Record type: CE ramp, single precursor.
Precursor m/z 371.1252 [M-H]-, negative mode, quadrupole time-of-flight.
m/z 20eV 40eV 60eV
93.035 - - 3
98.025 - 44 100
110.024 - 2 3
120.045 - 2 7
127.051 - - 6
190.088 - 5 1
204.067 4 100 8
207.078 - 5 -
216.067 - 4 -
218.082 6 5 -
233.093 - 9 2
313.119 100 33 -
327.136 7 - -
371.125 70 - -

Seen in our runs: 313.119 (C17H17N2O4-) tops the low-energy scan, 98.025 (C4H4NO2-) tops the high-energy scan.
fragments	313.119 C17H17N2O4-; 204.067 C11H10NO3-; 98.025 C4H4NO2-
formula	C19H20N2O6
smiles	O=C(O)COc1cccc(CNC(=O)C2CC(=O)N(Cc3ccco3)C2)c1
